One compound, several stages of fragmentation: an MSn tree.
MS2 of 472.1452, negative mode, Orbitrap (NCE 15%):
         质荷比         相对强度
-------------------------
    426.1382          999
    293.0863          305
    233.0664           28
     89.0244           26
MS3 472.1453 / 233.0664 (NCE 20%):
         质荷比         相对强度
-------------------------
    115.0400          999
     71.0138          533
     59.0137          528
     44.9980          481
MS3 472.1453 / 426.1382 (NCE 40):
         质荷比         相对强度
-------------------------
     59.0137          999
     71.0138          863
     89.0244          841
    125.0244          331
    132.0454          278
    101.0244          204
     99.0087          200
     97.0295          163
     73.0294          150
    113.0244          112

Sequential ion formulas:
C20H26NO12-, minus C11H13NO5 gives C9H13O7-
C20H26NO12-, minus CH2O2 gives C19H24NO10-
1. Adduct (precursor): [M+HCOO]-
2. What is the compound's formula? C19H25NO10
3. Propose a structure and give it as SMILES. OCC1(O)COC(OCC2OC(Oc3c[nH]c4ccccc34)C(O)C(O)C2O)C1O
